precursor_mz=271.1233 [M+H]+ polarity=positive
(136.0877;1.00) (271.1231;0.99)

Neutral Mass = 270.1150
Formula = C11H18N4O2S
Smiles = Cc1nc2n(n1)CCCC2NS(=O)(=O)C1(C)CC1
Name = 1-methyl-N-{2-methyl-5H,6H,7H,8H-[1,2,4]triazolo[1,5-a]pyridin-8-yl}cyclopropane-1-sulfonamide
Instrument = Bruker timsTOF Pro 2
Collision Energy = 20/40/60 eV combined
